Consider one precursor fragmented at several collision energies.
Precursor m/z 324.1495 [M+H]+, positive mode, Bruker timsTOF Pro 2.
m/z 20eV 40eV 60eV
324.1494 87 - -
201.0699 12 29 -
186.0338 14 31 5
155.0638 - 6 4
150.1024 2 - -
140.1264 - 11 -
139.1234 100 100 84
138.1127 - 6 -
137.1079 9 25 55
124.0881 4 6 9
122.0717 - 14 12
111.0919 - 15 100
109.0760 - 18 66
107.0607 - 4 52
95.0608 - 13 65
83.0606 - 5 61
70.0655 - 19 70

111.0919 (C6H11N2+) becomes the base peak at high energy, while 139.1234 (C8H15N2+) holds that role at low energy.
FRAGMENTS: 201.0699 C8H13N2O2S+; 139.1234 C8H15N2+; 137.1079 C8H13N2+; 122.0717 C6H8N3+; 111.0919 C6H11N2+; 109.0760 C6H9N2+; 107.0607 C6H7N2+; 95.0608 C5H7N2+
FORMULA: C14H21N5O2S
NAME: N-(4,6-dimethylpyrimidin-2-yl)-3,5-diethyl-1-methyl-1H-pyrazole-4-sulfonamide
SMILES: CCc1nn(C)c(CC)c1S(=O)(=O)Nc1nc(C)cc(C)n1
